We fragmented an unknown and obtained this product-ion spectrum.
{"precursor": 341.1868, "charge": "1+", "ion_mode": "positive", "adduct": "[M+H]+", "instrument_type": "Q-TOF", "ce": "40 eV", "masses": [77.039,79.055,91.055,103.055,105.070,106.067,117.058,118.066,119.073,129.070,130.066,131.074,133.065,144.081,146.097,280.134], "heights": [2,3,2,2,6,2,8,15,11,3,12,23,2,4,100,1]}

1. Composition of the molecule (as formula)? C20H24N2O3
2. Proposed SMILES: O=C(Cc1ccc(OCCN2CCc3ccccc32)cc1)NCCO
